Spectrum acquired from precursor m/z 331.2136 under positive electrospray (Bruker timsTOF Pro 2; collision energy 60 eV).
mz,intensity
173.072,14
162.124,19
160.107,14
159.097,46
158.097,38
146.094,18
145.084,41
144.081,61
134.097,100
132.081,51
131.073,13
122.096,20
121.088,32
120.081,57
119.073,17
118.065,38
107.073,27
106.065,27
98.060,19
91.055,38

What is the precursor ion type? [M+H]+. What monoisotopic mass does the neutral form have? 330.2056. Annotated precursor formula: C18H27N4O2+. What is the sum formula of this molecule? C18H26N4O2. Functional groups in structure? lactam, aniline nitrogen, urea, benzene ring. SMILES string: CCC1CN(C)c2ccccc2CN1C(=O)NC1CCN(C)C1=O.
